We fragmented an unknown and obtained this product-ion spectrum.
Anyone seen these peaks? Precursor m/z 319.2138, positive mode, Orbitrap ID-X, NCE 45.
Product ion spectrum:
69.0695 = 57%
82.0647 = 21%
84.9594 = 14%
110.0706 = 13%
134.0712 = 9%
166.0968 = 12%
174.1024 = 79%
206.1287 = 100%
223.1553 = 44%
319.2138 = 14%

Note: [M+H]+ assumed; M = 319.2138 - 1.0073 = 318.2065 Da.
Within 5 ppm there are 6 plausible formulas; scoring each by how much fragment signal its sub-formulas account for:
C14H27FN4O3 -0.6 ppm, 67%
C15H31N2O3P -2.2 ppm, 64%
C17H26N4O2 +3.0 ppm, 96%
Formula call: C17H26N4O2 | +3.0 ppm | RDBE 7
MS2 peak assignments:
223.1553 C11H19N4O+, loss of C6H8O
206.1287 C11H16N3O+, loss of C6H11NO
174.1024 C10H12N3+, loss of C7H15NO2
166.0968 C8H12N3O+, loss of C9H15NO
134.0712 C7H8N3+, loss of C10H19NO2
110.0706 C5H8N3+, loss of C12H19NO2
82.0647 C5H8N+, loss of C12H19N3O2
69.0695 C5H9+, loss of C12H18N4O2
The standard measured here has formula C17H26N4O2 and structure COC1CC(CNC(=O)C2CCCC2)N(c2cc(C)ncn2)C1.
Because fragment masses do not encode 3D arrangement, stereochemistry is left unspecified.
